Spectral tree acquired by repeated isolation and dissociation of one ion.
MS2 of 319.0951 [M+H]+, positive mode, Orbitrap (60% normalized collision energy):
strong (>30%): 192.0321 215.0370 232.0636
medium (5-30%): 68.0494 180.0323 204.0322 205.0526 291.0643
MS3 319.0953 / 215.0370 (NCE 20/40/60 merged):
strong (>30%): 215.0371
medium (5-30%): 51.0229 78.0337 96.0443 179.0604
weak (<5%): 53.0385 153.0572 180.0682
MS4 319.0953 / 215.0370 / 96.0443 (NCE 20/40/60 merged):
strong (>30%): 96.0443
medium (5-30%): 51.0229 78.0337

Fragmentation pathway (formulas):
C15H16ClN4O2+, minus C3H8N2O2 gives C12H8ClN2+
Neutral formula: C15H15ClN4O2. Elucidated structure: O=C1OCCN1C1CCN(c2ncnc3ccc(Cl)cc23)C1.
